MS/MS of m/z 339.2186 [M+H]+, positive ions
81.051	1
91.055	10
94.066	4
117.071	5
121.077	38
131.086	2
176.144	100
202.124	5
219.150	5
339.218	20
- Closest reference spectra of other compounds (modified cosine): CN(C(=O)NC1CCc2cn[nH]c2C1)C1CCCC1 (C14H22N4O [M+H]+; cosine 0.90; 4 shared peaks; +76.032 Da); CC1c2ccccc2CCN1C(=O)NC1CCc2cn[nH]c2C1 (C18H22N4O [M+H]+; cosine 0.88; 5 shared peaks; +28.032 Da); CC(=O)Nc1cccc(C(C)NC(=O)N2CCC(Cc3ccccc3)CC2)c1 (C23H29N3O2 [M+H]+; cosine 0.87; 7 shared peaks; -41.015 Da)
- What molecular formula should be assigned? C20H26N4O
- What's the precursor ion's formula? C20H27N4O+
- Can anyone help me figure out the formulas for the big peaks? 219.150 C13H19N2O+; 202.124 C13H16NO+; 176.144 C12H18N+; 121.077 C7H9N2+; 117.071 C9H9+; 94.066 C6H8N+; 91.055 C7H7+
- Loss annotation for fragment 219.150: C7H8N2
- Identify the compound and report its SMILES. O=C(NC1CCc2cn[nH]c2C1)N1CCC(Cc2ccccc2)CC1
- MS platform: Bruker timsTOF Pro 2
- Energy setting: stepped 20/40/60 eV
- Collision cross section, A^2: 178.2
